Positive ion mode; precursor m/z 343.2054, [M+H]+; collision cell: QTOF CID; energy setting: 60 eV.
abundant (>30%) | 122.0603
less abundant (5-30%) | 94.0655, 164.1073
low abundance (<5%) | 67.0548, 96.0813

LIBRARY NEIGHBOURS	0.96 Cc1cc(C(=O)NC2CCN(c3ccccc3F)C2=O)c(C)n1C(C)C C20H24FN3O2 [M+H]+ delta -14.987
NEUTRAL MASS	342.1977
FORMULA	C17H30N2O3S
FRAGMENTS	164.1073 C10H14NO+, 122.0603 C7H8NO+, 94.0655 C6H8N+
SMILES	c1(C)cc(C(=O)NCC(CC)(CC)S(C)(=O)=O)c(C)n1C(C)C
NAME	N-(2-ethyl-2-methanesulfonylbutyl)-2,5-dimethyl-1-(propan-2-yl)-1H-pyrrole-3-carboxamide
